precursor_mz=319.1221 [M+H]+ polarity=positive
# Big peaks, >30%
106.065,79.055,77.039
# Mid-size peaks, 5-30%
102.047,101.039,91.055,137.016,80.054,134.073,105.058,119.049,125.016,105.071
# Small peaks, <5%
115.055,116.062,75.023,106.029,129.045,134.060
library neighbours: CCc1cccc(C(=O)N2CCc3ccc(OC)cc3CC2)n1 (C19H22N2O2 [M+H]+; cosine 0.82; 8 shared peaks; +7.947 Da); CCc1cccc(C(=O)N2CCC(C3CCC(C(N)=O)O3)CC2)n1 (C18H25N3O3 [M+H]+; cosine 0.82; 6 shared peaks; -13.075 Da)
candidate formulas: C10H19ClN8S (+2.0 ppm), C8H21ClFN6O2P (+3.8 ppm), C17H19ClN2O2 (+4.1 ppm); 58 CHNOPSFCl formulas within 10 ppm
formula: C17H19ClN2O2
smiles: COCC(NC(=O)c1[nH]ccc1C1CC1)c1cccc(Cl)c1
instrument: Bruker timsTOF Pro 2
collision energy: 60 eV
